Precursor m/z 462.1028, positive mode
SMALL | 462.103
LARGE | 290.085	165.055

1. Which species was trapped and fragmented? [M+H]+
2. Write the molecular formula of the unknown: C22H23NO6S2
3. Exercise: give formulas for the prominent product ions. 290.085 C15H16NO3S+, 165.055 C9H9O3+
4. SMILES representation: c1(C(=O)NCC(c2cccs2)S(=O)(=O)c2ccc(OC)cc2)cccc(OC)c1OC
5. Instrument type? Orbitrap ID-X
6. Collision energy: NCE 20
